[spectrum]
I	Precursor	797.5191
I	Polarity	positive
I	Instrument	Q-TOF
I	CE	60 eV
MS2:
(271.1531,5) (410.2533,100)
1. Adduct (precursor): [2M+Na]+
2. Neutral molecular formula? C21H33N5O2
3. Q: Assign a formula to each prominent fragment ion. 410.2533 C21H33N5NaO2+; 271.1531 C13H20N4NaO+
4. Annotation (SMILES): CC(=O)N(Cc1cncnc1)C1CCCN(C(=O)NC2CCC(C)CC2)CC1
